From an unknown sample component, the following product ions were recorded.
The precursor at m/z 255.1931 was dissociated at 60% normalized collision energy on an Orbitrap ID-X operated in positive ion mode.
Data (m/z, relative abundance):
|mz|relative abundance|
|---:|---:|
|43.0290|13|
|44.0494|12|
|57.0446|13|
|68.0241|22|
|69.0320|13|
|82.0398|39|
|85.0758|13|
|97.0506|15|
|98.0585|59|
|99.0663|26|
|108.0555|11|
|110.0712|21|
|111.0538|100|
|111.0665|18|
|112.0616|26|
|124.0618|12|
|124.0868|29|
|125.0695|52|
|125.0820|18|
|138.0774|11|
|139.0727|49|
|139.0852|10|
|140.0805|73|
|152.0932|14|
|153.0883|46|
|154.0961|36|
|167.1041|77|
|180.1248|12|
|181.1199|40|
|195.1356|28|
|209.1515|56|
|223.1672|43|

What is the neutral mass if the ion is [M+H]+? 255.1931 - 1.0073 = 254.1858 Da.
Candidates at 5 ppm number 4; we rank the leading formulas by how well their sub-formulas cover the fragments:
C11H22N6O +1.2 ppm, 100%
C13H25F3O +0.3 ppm, 44%
C8H23FN6O2 -3.3 ppm, 11%
C16H24F2 +4.8 ppm, 0%
m/z 125.0695 cannot arise from C13H25F3O, but from C11H22N6O it is readily C4H7N5+.
Given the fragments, C11H22N6O is the most plausible formula (+1.2 ppm; RDBE 4).
Can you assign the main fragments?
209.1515 C9H17N6+, loss of C2H6O
167.1041 C6H11N6+, loss of C5H12O
140.0805 C4H8N6+, loss of C7H15O
139.0727 C4H7N6+, loss of C7H16O
125.0695 C4H7N5+, loss of C7H16NO
Result: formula C11H22N6O, SMILES CCCNc1nc(NCCC)nc(N(C)OC)n1
